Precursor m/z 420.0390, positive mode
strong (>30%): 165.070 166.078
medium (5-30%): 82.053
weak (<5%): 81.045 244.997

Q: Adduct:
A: [M+H]+
Q: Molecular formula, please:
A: C18H18BrN3O2S
Q: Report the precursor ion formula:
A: C18H19BrN3O2S+
Q: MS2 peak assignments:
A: 166.078 C13H10+; 165.070 C13H9+; 82.053 C4H6N2+; 81.045 C4H5N2+
Q: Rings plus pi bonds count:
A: 11
Q: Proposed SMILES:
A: n1ccc(S(=O)(=O)N(C)C(c2ccccc2)c2ccccc2Br)n1C
Q: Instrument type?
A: Bruker timsTOF Pro 2
Q: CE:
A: 60 eV
Q: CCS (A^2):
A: 182.6
